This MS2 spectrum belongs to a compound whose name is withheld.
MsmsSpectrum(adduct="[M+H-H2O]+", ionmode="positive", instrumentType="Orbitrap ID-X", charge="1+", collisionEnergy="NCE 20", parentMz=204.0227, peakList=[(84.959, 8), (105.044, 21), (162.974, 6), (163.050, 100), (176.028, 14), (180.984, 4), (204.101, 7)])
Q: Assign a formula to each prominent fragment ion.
176.028 C8H6N3S+
What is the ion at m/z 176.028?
C8H6N3S+
Elemental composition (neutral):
C9H7N3O2S
Proposed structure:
O=C(O)c1csc(Nc2ccccn2)n1
